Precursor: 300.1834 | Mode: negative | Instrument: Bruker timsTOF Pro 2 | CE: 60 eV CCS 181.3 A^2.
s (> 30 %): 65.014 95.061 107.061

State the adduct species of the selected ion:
[M-H]-
So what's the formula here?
C16H23N5O
Give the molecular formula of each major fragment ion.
107.061 C6H7N2-, 95.061 C5H7N2-, 65.014 C3HN2-
Please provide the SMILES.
Cc1cc(C)n(CC(C)CNC(=O)c2cc(C3CC3)[nH]n2)n1
